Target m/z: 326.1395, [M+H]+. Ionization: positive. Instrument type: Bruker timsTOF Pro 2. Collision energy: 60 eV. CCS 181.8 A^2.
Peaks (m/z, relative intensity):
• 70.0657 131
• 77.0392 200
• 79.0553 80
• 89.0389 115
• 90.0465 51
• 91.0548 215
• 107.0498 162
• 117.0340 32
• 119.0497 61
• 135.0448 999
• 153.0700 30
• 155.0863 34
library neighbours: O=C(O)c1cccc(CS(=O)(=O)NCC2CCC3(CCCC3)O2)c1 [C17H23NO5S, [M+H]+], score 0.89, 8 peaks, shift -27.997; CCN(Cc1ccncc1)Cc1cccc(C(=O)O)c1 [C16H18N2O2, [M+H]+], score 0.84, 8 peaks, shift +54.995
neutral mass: 325.1314
formula: C19H19NO4
fragments: 135.0448 C8H7O2+; 107.0498 C7H7O+; 91.0548 C7H7+; 77.0392 C6H5+; 70.0657 C4H8N+
diagnostic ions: 91.0548 = benzyl/tropylium; 77.0392 = phenyl; 70.0657 = pyrrolinium (proline/pyrrolidine immonium)
smiles: O=C(O)c1cccc(CC(=O)N2CCC(Oc3ccccc3)C2)c1
